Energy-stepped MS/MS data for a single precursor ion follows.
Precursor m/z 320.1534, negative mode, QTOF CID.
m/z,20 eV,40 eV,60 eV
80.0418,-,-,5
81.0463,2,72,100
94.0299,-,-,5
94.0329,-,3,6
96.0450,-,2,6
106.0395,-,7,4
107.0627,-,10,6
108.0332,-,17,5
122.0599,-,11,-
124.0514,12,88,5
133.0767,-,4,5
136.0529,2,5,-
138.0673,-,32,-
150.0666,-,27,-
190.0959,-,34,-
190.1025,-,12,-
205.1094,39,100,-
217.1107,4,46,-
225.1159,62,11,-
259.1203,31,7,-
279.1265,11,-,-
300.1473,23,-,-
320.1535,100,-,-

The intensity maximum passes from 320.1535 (C15H19FN5O2-) at low energy to 81.0463 (C4H5N2-) at high energy.
{"adduct": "[M-H]-", "fragments": "300.1473 C15H18N5O2-; 259.1203 C13H15N4O2-; 225.1159 C10H14FN4O-; 205.1094 C10H13N4O-; 150.0666 C7H8N3O-; 138.0673 C6H8N3O-; 124.0514 C5H6N3O-; 122.0599 C7H8NO-", "formula": "C15H20FN5O2", "smiles": "c1(C)nc(C(=O)NCC2CC(F)CN2Cc2cc(C)no2)c[nH]1"}
